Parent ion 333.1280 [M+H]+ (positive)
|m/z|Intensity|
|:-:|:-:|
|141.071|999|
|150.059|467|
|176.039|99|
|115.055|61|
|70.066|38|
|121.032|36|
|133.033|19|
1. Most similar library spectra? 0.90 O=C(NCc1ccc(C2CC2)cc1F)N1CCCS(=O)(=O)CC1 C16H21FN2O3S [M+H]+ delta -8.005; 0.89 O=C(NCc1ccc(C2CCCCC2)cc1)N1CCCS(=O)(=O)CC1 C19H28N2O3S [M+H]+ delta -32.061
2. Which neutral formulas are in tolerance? C14H19ClF2N4O (-2.5 ppm), C11H19F3N2O6 (+3.6 ppm), C17H20N2O3S (+3.8 ppm), C17H23ClF2S (+9.1 ppm); 72 CHNOPSFCl formulas within 10 ppm
3. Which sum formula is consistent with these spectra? C17H20N2O3S
4. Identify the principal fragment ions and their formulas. 176.039 C6H10NO3S+, 150.059 C5H12NO2S+, 141.071 C11H9+, 121.032 C4H9O2S+, 70.066 C4H8N+
5. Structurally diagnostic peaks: 70.066 = pyrrolinium (proline/pyrrolidine immonium)
6. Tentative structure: CS(=O)(=O)C1CCN(C(=O)NCc2ccc3ccccc3c2)C1
7. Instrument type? Bruker timsTOF Pro 2
8. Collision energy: 40 eV
9. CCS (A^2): 178.2
